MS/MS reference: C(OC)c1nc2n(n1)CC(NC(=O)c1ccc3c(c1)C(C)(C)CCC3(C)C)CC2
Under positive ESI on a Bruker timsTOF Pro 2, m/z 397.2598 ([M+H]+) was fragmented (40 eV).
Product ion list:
INTENSE [30-100%]: [134.072 215.144]
MODERATE [5-30%]: [365.235]
FAINT [0-5%]: [296.202 297.209 348.209 397.262]
